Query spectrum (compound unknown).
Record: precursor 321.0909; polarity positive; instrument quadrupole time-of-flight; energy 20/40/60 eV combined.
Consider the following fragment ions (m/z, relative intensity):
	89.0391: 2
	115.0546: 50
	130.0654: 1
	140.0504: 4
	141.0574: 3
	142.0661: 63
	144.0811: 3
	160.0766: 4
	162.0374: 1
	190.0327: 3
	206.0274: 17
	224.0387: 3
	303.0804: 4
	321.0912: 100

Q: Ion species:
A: [M+H]+
Q: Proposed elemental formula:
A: C15H16N2O4S
Q: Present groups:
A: carboxylic acid; sulfonamide; benzene ring; pyridine; pyrrolidine
Q: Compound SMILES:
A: Cc1cnc2c(S(=O)(=O)N3CCC(C(=O)O)C3)cccc2c1
Q: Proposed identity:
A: 1-[(3-methylquinolin-8-yl)sulfonyl]pyrrolidine-3-carboxylic acid
